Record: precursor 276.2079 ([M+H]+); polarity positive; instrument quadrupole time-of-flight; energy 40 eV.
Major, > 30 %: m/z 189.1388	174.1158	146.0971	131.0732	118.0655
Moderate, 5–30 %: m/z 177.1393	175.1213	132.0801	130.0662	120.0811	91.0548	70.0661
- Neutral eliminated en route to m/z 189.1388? C4H9NO
- Molecular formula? C16H25N3O
- Groups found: amide; tertiary amine; aniline nitrogen; benzene ring; piperazine
- Give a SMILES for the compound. CCCC(=O)NCc1ccccc1N1CCN(C)CC1
- Can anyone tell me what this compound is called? N-{[2-(4-methylpiperazin-1-yl)phenyl]methyl}butanamide
